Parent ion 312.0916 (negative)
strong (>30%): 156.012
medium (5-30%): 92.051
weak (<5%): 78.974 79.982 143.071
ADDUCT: [M-H]-
FORMULA: C14H19NO5S
SMILES: c1cccc(S(=O)(=O)NCC(C(=O)O)C2CCOCC2)c1
INSTRUMENT: Bruker timsTOF Pro 2
COLLISION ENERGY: 40 eV
CCS: 171.2
